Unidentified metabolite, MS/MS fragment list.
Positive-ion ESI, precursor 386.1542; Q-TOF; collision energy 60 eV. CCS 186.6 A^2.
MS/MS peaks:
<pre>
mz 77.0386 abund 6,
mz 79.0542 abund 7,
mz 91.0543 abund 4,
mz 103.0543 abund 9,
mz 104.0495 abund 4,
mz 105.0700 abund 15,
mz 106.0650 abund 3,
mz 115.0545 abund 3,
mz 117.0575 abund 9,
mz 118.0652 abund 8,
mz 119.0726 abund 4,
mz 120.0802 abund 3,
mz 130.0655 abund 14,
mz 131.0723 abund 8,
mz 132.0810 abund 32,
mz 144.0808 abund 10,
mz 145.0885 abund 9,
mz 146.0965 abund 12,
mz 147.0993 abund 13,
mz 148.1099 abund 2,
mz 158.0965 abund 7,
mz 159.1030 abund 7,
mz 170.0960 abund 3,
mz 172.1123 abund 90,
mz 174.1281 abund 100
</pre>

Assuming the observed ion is [M+H]+, M is 386.1542 - 1.0073 = 385.1469 Da.
Got 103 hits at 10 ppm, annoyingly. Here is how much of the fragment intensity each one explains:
C17H24FN3O4S -0.6 ppm, 100%
C15H18F3N7O2 -1.3 ppm, 100%
C20H23N3O3S +2.4 ppm, 100%
C12H19N9O6 +2.8 ppm, 100%
Fragment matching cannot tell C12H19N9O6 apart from C20H23N3O3S; the correct formula is C20H23N3O3S (+2.4 ppm, RDBE 11).
MS2 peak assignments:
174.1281 C12H16N+, loss of C8H8N2O3S
172.1123 C12H14N+, loss of C8H10N2O3S
146.0965 C10H12N+, loss of C10H12N2O3S
145.0885 C10H11N+, loss of C10H13N2O3S
144.0808 C10H10N+, loss of C10H14N2O3S
132.0810 C9H10N+, loss of C11H14N2O3S
130.0655 C9H8N+, loss of C11H16N2O3S
117.0575 C8H7N+, loss of C12H17N2O3S
105.0700 C8H9+, loss of C12H15N3O3S
Putative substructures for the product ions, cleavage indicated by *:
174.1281 *C(C)c1cccc(N2CCCC2)c1
172.1123 *C(C)c1cccc(N2CCCC2)c1
146.0965 *c1cccc(N2CCCC2)c1
145.0885 *c1cccc(N2CCCC2)c1
With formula C20H23N3O3S, the structure that explains the spectrum is CC(NS(=O)(=O)Cc1noc2ccccc12)c1cccc(N2CCCC2)c1.
